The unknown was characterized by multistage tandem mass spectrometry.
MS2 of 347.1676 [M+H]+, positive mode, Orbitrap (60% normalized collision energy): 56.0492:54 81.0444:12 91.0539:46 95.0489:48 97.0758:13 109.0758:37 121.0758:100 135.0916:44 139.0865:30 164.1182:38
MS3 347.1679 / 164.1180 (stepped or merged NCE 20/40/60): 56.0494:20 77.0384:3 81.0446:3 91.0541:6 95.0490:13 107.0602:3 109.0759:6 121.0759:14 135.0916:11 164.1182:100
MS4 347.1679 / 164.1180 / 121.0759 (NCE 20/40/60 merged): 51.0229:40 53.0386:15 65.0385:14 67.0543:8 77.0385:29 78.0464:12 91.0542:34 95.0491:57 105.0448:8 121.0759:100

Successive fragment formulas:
C18H21F2N4O+, minus C9H7F2NO gives C9H14N3+, minus C2H5N gives C7H9N2+
Formula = C18H20F2N4O
Smiles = O=C(NC(c1ccccc1)C(F)F)N1CCn2nc(C3CC3)cc2C1
